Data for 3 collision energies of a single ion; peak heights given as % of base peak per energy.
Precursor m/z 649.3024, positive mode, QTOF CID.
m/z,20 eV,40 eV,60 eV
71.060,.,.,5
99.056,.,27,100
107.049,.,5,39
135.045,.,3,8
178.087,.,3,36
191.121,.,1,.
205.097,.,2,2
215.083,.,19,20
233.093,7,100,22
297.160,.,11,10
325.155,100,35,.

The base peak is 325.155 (C19H21N2O3+) when the collision energy is low and 99.056 (C4H7N2O+) when it is high.
{"adduct": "[2M+H]+", "formula": "C19H20N2O3", "smiles": "Cc1ccccc1C1C(=O)NCCN1C(=O)Cc1cccc(O)c1"}
